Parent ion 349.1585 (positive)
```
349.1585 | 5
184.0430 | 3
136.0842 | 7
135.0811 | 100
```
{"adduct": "[M+H]+", "neutral_mass": "348.1508", "formula": "C18H24N2O3S", "smiles": "COc1cc(CN(C)C(C)c2ccc(S(N)(=O)=O)cc2)ccc1C", "name": "4-(1-{[(3-methoxy-4-methylphenyl)methyl](methyl)amino}ethyl)benzene-1-sulfonamide", "instrument": "Bruker timsTOF Pro 2", "collision_energy": "20 eV", "ccs": "188.6"}
